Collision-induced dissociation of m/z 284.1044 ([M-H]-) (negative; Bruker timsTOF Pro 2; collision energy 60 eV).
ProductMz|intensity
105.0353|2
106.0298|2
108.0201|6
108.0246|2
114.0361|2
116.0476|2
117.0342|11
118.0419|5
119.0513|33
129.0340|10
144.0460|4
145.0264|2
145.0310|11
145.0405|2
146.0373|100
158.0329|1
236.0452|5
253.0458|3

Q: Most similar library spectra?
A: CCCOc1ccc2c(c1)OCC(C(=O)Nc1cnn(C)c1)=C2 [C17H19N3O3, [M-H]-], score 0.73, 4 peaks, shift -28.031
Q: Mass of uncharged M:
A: 285.1113
Q: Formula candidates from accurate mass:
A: C15H15N3O3 (+1.2 ppm), C14H20ClNO3 (-5.2 ppm), C15H18ClF2N (+7.3 ppm); 30 CHNOPSFCl formulas within 10 ppm
Q: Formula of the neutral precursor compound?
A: C15H15N3O3
Q: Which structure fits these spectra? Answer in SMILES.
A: CCOc1cccc2c1OCC(C(=O)Nc1cn[nH]c1)=C2
